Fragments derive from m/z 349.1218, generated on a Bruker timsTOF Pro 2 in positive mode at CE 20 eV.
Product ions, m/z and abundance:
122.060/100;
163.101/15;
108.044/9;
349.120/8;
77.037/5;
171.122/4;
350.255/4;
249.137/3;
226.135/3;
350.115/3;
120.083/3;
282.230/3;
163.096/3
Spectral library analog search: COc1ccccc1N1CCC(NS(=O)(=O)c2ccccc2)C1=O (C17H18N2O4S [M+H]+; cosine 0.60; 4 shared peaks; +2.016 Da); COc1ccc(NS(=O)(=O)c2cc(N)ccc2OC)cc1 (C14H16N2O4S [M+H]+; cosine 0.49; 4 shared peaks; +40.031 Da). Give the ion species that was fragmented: [M+H]+. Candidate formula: C17H20N2O4S. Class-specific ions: 77.037 = phenyl. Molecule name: N-{4-[(4-methoxyphenyl)sulfamoyl]-3,5-dimethylphenyl}acetamide. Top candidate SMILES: c1cc(NS(=O)(=O)c2c(C)cc(NC(C)=O)cc2C)ccc1OC.
